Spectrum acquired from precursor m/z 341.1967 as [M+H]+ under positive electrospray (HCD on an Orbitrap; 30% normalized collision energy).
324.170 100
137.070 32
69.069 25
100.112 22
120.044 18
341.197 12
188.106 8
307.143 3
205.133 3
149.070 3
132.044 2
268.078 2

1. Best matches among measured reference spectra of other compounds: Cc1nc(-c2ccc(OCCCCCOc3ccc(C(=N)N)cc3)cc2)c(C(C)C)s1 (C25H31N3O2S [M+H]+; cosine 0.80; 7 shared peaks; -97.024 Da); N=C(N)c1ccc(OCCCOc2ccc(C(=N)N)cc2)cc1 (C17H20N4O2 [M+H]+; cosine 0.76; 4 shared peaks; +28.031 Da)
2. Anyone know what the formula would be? C19H24N4O2
3. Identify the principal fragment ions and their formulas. 324.170 C19H22N3O2+, 307.143 C19H19N2O2+, 188.106 C12H14NO+, 137.070 C7H9N2O+, 120.044 C7H6NO+, 69.069 C5H9+
4. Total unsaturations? 10
5. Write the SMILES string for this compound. N=C(N)c1ccc(OCCCCCOc2ccc(C(=N)N)cc2)cc1
6. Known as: pentamidine
